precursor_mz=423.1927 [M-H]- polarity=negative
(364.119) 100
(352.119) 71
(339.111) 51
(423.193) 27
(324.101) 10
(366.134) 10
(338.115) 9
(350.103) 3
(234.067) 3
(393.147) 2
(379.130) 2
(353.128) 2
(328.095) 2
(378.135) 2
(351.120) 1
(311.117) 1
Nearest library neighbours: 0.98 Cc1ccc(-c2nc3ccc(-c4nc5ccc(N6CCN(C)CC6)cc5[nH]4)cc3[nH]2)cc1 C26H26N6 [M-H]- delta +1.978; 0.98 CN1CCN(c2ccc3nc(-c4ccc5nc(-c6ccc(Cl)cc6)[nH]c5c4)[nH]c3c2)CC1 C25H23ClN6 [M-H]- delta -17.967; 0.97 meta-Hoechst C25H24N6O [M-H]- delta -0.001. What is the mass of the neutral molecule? 424.2012. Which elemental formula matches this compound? C25H24N6O. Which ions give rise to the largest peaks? 364.119 C22H14N5O-; 352.119 C21H14N5O-; 339.111 C20H13N5O-. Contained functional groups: phenol; tertiary amine; aniline nitrogen; benzene ring; piperazine; imidazole. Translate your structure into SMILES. CN1CCN(c2ccc3nc(-c4ccc5nc(-c6ccc(O)cc6)[nH]c5c4)[nH]c3c2)CC1. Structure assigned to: Pibenzimol. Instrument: Orbitrap ID-X. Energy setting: 60% (normalized).
